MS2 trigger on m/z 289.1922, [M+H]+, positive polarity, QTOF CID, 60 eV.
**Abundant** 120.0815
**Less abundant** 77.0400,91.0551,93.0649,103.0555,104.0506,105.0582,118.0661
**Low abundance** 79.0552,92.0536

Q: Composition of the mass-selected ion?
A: C17H25N2O2+
Q: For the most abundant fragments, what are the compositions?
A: 120.0815 C8H10N+; 118.0661 C8H8N+; 105.0582 C7H7N+; 104.0506 C7H6N+; 77.0400 C6H5+
Q: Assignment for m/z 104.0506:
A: C7H6N+
Q: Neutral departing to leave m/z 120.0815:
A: C9H15NO2
Q: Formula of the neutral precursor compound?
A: C17H24N2O2
Q: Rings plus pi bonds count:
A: 7
Q: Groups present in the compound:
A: amide; aniline nitrogen; benzene ring; piperidine
Q: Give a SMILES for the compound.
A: C=CCOC1CCN(C(=O)CN(C)c2ccccc2)CC1
Q: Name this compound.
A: 2-[methyl(phenyl)amino]-1-[4-(prop-2-en-1-yloxy)piperidin-1-yl]ethan-1-one
